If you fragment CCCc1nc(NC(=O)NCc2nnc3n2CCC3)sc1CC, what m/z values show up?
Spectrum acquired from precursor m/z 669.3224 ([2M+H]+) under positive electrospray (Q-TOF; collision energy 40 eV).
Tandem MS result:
139.098:100 140.096:2 165.078:22 171.096:35 197.075:11 335.166:24
